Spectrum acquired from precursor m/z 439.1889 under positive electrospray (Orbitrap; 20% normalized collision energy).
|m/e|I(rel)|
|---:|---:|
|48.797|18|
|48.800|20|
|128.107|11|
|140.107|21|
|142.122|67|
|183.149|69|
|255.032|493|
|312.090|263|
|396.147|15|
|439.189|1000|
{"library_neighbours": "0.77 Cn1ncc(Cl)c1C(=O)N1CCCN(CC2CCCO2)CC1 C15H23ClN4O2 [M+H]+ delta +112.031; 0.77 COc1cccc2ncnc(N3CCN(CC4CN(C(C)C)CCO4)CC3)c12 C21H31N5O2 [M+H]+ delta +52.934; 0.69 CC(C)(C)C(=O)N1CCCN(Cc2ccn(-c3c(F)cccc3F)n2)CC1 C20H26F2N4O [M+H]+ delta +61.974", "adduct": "[M+H]+", "neutral_mass": "438.1823", "formula": "C24H27ClN4O2", "fragments": "312.090 C17H15ClN3O+, 255.032 C14H8ClN2O+, 183.149 C10H19N2O+, 142.122 C8H16NO+", "smiles": "O=C(c1ccc2ncn(-c3ccc(Cl)cc3)c2c1)N1CCCN(CC2CCCO2)CC1"}
